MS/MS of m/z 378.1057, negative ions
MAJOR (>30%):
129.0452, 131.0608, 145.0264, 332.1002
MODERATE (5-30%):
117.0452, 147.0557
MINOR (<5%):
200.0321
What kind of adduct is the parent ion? [M+HCOO]-. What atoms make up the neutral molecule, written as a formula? C17H14F3N3O. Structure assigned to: 2-{1H-PYRROLO[2,3-B]PYRIDIN-3-YL}-N-{[4-(TRIFLUOROMETHYL)PHENYL]METHYL}ACETAMIDE. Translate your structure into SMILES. C(C(=O)NCc1ccc(C(F)(F)F)cc1)c1c[nH]c2ncccc12. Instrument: Orbitrap ID-X, MSn scans merged into one pseudo-MS2. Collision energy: NCE 15/20/40/60 merged.
